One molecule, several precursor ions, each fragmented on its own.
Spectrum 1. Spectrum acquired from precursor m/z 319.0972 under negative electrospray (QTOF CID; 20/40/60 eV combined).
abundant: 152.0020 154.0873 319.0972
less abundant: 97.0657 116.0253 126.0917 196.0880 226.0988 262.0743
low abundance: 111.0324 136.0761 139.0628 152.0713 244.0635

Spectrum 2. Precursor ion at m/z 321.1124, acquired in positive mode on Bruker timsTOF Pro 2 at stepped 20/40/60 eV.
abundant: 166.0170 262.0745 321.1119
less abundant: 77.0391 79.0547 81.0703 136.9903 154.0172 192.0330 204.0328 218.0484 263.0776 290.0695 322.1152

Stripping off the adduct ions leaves 320.1045 from 319.0972 as [M-H]-, 320.1051 from 321.1124 as [M+H]+.
1. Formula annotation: C15H17ClN4O2
2. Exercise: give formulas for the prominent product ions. from the [M+H]+ precursor, 290.0695 C14H13ClN3O2+; 262.0745 C13H13ClN3O+; 218.0484 C11H9ClN3+; 166.0170 C7H5ClN3+; 136.9903 C6H2ClN2+
3. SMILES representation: CNC(=O)C12CCOCC1CN(c1nccc(C#N)c1Cl)C2
4. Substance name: (3aR,7aR)-2-(3-chloro-4-cyanopyridin-2-yl)-N-methyl-octahydropyrano[3,4-c]pyrrole-7a-carboxamide
